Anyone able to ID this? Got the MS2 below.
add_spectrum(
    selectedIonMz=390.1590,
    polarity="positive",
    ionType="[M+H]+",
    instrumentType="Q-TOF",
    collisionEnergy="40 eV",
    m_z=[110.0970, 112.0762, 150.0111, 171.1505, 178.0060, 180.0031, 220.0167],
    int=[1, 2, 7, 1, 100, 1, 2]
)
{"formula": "C20H24ClN3O3", "groups": "amide, benzene ring, piperidine, aryl chloride", "smiles": "CCCNC(=O)C1CCN(C(=O)c2c(-c3ccccc3Cl)noc2C)CC1", "name": "1-[3-(2-chlorophenyl)-5-methyl-1,2-oxazole-4-carbonyl]-N-propylpiperidine-4-carboxamide"}
